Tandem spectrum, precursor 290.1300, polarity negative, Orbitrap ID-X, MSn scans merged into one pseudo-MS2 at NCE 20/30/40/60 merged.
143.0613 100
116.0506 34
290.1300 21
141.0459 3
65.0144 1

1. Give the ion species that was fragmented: [M-H]-
2. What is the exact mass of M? 291.1372
3. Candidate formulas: C18H17N3O (+0.4 ppm), C12H22ClF4N (-1.4 ppm), C10H21N5O3S (+2.6 ppm); 9 CHNOPSFCl formulas within 5 ppm
4. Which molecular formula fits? C18H17N3O
5. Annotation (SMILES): O=C(CCCc1ccccn1)Nc1cnc2ccccc2c1
